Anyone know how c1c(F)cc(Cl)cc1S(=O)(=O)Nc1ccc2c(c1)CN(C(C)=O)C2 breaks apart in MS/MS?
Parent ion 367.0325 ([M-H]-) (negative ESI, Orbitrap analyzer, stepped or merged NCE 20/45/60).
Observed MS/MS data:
128.9913 / 2 [C6H3ClF-]
131.0610 / 2 [C8H7N2-]
133.0768 / 6 [C8H9N2-]
144.9856 / 5
174.0794 / 3 [C10H10N2O-]
175.0872 / 23 [C10H11N2O-]
223.0674 / 3
259.0442 / 3
261.0596 / 5
303.0702 / 22
367.0323 / 100 [C16H13ClFN2O3S-]
